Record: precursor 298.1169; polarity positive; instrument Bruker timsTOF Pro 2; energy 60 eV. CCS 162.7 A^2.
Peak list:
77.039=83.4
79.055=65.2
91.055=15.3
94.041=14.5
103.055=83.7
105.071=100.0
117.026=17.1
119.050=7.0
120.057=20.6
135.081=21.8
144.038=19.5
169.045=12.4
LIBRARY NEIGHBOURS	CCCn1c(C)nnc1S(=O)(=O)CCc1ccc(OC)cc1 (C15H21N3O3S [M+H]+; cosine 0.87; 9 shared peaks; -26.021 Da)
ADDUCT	[M+H]+
NEUTRAL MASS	297.1089
FORMULA	C14H14F3N3O
FRAGMENTS	135.081 C9H11O+; 119.050 C8H7O+
SMILES	COc1ccccc1C(C)Nc1nccc(C(F)(F)F)n1
NAME	N-[1-(2-methoxyphenyl)ethyl]-4-(trifluoromethyl)pyrimidin-2-amine
